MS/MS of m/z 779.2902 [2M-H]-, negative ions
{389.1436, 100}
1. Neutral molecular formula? C19H20F2N4O3
2. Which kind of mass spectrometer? Bruker timsTOF Pro 2
3. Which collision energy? 40 eV
4. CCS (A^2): 258.6
